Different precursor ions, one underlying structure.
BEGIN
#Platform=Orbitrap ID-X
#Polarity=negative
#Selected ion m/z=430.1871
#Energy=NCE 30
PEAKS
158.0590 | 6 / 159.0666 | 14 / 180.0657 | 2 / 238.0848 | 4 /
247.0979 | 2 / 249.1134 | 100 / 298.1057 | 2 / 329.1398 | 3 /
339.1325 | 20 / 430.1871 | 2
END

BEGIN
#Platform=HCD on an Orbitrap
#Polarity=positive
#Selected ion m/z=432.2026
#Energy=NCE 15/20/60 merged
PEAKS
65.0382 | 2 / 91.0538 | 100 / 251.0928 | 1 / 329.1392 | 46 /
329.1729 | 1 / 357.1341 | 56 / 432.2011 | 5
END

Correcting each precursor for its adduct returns 431.1944 from 430.1871 as [M-H]-, 431.1953 from 432.2026 as [M+H]+.
Formula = C24H25N5O3
Fragments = from the [M-H]- precursor, 339.1325 C17H17N5O3-, 238.0848 C13H10N4O-
Smiles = COCCNC(=O)Cc1c(C)n(Cc2ccccc2)c2nc(-c3ccccc3)nn2c1=O
Name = 2-{4-BENZYL-5-METHYL-7-OXO-2-PHENYL-4H,7H-[1,2,4]TRIAZOLO[1,5-A]PYRIMIDIN-6-YL}-N-(2-METHOXYETHYL)ACETAMIDE
